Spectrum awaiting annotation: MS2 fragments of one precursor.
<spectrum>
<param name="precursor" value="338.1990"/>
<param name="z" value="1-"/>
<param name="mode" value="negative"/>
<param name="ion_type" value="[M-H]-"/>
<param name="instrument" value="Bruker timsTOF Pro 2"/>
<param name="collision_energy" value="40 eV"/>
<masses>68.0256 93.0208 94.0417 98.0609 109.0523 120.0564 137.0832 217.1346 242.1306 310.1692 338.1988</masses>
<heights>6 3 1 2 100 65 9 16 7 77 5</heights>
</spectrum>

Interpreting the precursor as [M-H]- gives M = 338.1990 + 1.0073, i.e. 339.2063 Da.
23 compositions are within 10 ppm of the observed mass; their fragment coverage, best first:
C19H25N5O +1.1 ppm, 100%
C16H26FN5O2 -2.3 ppm, 98%
C17H30N3O2P -3.8 ppm, 98%
C18H30ClN3O -4.3 ppm, 98%
Rather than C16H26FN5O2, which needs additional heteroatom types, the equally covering C19H25N5O is selected (+1.1 ppm, RDBE 10).
Interpreting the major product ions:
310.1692 C17H20N5O-, loss of ethylene (C2H4)
217.1346 C13H17N2O-, loss of C6H7N3
137.0832 C6H9N4-, loss of C13H15NO
120.0564 C6H6N3-, loss of C13H18N2O
109.0523 C4H5N4-, loss of C15H19NO
Suggested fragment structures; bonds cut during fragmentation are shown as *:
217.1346 *NC(=O)C1CCCN(Cc2ccccc2)C1
137.0832 *NC1(c2nnc[nH]2)CCC1
120.0564 *C1(c2nnc[nH]2)CCC1
Annotated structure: 1-benzyl-N-[1-(4H-1,2,4-triazol-3-yl)cyclobutyl]piperidine-3-carboxamide (C19H25N5O), O=C(NC1(c2nnc[nH]2)CCC1)C1CCCN(Cc2ccccc2)C1
